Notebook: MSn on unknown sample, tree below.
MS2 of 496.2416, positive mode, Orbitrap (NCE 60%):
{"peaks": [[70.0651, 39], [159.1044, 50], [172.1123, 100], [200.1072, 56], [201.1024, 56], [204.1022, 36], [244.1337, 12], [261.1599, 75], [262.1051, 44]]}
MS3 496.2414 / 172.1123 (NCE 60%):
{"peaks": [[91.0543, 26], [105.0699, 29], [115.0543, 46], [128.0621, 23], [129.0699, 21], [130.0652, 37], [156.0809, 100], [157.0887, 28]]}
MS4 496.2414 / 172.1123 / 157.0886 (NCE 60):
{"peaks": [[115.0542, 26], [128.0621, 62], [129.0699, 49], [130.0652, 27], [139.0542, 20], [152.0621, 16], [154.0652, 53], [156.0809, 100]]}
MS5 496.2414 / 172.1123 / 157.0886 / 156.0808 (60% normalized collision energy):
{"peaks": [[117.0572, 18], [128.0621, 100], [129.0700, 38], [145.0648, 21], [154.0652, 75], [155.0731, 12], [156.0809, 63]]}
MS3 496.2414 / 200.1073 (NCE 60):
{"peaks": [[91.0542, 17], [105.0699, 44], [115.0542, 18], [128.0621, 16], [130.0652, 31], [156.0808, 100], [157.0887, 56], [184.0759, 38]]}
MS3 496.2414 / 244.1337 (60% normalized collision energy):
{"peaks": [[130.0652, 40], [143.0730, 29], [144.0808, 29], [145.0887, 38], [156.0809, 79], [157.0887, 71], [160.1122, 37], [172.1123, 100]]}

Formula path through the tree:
C25H33F3N3O4+, minus C13H19F3N2O4 gives C12H14N+, minus CH3 gives C11H11N+, minus H gives C11H10N+
C25H33F3N3O4+, minus C12H19F3N2O3 gives C13H14NO+
C25H33F3N3O4+, minus C10H15F3N2O2 gives C15H18NO2+
Which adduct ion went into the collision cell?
[M+H]+
What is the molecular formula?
C25H32F3N3O4
Proper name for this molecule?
Silodosin
Structure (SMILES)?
CC(Cc1cc2c(c(C(N)=O)c1)N(CCCO)CC2)NCCOc1ccccc1OCC(F)(F)F
